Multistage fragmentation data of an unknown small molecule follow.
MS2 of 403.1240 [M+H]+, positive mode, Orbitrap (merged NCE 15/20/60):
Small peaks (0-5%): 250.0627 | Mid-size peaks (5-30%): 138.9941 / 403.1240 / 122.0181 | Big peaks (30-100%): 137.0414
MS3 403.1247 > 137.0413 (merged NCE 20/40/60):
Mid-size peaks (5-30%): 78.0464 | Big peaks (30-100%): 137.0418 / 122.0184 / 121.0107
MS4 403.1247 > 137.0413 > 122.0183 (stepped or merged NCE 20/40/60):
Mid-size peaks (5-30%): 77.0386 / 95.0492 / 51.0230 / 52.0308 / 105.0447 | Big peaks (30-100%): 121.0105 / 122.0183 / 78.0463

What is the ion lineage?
C21H24ClN2O2S+ -(C13H15ClN2O2)-> C8H9S+ -(CH3)-> C7H6S+
Write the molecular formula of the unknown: C21H23ClN2O2S
Output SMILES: CSc1ccc(CNC(=O)C2CCCN(C(=O)c3ccccc3Cl)C2)cc1
So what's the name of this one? 1-(2-CHLOROBENZOYL)-N-{[4-(METHYLSULFANYL)PHENYL]METHYL}PIPERIDINE-3-CARBOXAMIDE
